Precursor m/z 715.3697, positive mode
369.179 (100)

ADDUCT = [2M+Na]+
FORMULA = C19H26N2O4
INSTRUMENT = Bruker timsTOF Pro 2
COLLISION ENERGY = 40 eV
CCS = 254.4
